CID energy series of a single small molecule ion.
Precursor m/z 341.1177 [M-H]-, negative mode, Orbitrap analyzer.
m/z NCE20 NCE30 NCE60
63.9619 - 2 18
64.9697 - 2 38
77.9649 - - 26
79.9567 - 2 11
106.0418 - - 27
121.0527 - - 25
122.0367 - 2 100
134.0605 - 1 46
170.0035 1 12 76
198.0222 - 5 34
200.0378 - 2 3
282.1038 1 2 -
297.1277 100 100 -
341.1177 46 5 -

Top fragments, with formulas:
297.1277 C14H21N2O3S-; 198.0222 C8H8NO3S-; 170.0035 C7H6O3S-; 121.0527 C7H7NO-; 106.0418 C7H6O-; 79.9567 O3S-; 77.9649 NO2S-; 64.9697 HO2S-
Proposed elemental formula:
C15H22N2O5S
Structure, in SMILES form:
COc1ccc(S(=O)(=O)N2CCCN(CC(=O)O)CC2)cc1C
